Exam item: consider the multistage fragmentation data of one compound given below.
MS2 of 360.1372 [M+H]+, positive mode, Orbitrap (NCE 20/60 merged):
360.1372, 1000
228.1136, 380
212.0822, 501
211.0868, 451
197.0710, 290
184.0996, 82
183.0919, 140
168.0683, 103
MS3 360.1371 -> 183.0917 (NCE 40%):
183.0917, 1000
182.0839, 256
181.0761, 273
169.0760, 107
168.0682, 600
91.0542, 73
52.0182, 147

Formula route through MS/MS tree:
C18H22N3O3S+ -(C6H11NO3S)-> C12H11N2+
Q: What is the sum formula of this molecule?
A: C18H21N3O3S
Q: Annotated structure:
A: CN(c1ccccc1)c1ccc(C(=O)NC2CCS(=O)(=O)CC2)cn1
